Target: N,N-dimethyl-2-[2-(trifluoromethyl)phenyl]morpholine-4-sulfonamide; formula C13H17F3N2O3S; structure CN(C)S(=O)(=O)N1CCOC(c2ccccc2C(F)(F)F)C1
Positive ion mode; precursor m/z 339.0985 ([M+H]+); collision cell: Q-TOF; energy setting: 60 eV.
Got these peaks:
dominant [30-100%]: 128.050	133.046	148.057	151.036	180.063	159.043	130.066	166.047 | intermediate [5-30%]: 198.053	109.046	200.069	160.056
